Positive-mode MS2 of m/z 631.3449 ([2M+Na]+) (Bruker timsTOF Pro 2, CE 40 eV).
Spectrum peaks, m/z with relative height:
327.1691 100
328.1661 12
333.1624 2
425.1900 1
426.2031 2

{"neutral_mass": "304.1787", "formula": "C17H24N2O3", "fragments": "327.1691 C17H24N2NaO3+", "rdbe": "7"}
